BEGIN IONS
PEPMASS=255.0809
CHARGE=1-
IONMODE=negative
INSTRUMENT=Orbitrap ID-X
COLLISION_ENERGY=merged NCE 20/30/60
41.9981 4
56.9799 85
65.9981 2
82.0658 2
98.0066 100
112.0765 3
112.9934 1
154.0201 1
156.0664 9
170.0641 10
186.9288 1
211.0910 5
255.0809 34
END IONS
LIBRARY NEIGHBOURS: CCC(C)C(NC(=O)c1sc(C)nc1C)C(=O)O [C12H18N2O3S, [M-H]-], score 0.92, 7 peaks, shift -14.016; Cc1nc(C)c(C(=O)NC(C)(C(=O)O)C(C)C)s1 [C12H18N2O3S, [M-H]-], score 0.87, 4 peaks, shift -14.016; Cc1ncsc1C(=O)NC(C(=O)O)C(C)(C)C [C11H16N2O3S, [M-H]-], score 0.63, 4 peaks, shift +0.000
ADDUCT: [M-H]-
FORMULA: C11H16N2O3S
PRECURSOR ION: C11H15N2O3S-
DIAGNOSTIC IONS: 41.9981 = cyanate
SMILES: N(C(=O)c1cnc(C)s1)C(CC(C)C)C(=O)O
